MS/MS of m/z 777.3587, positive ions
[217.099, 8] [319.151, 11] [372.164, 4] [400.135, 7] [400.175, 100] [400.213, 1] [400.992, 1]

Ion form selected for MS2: [2M+Na]+
Based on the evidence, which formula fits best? C21H23N5O2
Determine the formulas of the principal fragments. 400.175 C21H23N5NaO2+
Connectivity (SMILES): COc1cccc(N2CCN(C(=O)c3cn(-c4ccc(C)cc4)nn3)CC2)c1
Instrument: Bruker timsTOF Pro 2
Energy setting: 60 eV
CCS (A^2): 291.8
